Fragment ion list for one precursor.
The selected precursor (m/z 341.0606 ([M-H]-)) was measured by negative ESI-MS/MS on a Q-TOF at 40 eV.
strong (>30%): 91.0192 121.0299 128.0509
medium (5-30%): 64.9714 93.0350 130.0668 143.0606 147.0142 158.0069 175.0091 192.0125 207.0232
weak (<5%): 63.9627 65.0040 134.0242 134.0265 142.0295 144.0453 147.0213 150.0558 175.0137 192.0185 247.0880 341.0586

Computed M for [M-H]-: 341.0606 + 1.0073 = 342.0679
Formula: C17H14N2O4S, +1.3 ppm, RDBE 12 (one of 109 candidates at 10 ppm).
Given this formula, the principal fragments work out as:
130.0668 C9H8N-, loss of C8H5NO4S
128.0509 C9H6N-, loss of C8H7NO4S
121.0299 C7H5O2-, loss of C10H8N2O2S
93.0350 C6H5O-, loss of C11H8N2O3S
91.0192 C6H3O-, loss of C11H10N2O3S
Annotation: O=S(=O)(NCc1cccc2c1OCO2)c1cnc2ccccc2c1, C17H14N2O4S
